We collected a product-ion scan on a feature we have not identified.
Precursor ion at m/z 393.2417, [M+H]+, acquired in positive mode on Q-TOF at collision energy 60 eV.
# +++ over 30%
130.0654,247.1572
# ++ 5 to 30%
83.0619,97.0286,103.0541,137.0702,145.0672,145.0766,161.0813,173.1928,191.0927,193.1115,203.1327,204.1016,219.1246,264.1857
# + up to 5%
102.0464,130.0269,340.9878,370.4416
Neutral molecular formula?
C22H28N6O
Canonical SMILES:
c1(CNC2CCCN(c3cc(N4CCOCC4)ncn3)C2)cccc2[nH]ccc12
